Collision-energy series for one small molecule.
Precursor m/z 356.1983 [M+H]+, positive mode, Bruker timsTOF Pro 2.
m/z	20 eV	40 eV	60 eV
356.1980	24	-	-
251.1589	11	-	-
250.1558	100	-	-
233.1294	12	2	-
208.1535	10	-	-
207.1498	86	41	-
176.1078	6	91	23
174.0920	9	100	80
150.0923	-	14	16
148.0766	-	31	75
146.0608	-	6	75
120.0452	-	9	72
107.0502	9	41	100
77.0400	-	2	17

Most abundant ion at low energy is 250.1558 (C13H20N3O2+); at high energy it is 107.0502 (C7H7O+).
Q: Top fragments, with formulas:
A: 250.1558 C13H20N3O2+, 233.1294 C13H17N2O2+, 207.1498 C12H19N2O+, 176.1078 C11H14NO+, 174.0920 C11H12NO+, 150.0923 C9H12NO+, 148.0766 C9H10NO+, 146.0608 C9H8NO+
Q: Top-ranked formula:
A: C20H25N3O3
Q: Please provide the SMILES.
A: c1cccc2c1OC(CN(C)C(=O)NCc1ccc(O)cc1)CN2CC
Q: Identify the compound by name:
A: 3-[(4-ethyl-3,4-dihydro-2H-1,4-benzoxazin-2-yl)methyl]-1-[(4-hydroxyphenyl)methyl]-3-methylurea
